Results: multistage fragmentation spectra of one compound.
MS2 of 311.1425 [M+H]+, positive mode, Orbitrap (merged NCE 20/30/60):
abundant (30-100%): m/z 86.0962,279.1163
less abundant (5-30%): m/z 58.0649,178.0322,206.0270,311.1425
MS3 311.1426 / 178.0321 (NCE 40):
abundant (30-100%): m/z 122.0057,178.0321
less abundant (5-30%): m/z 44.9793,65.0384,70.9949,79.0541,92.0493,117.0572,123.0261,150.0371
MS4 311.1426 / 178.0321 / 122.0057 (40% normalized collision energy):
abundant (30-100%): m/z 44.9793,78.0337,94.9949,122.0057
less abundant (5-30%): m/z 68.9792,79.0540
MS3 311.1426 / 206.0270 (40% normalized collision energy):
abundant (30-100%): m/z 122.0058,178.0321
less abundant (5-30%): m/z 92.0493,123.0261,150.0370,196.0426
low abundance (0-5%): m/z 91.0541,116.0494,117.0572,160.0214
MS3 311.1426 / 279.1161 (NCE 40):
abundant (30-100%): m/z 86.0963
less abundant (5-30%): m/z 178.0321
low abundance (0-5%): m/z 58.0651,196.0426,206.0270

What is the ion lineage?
C15H23N2O3S+, minus C6H15NO2 gives C9H8NOS+, minus C3H4O gives C6H4NS+
C15H23N2O3S+, minus C5H15NO gives C10H8NO2S+
C15H23N2O3S+, minus CH4O gives C14H19N2O2S+
formula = C15H22N2O3S
smiles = CCN(CC)CC(=O)Nc1sc2c(c1C(=O)OC)CCC2
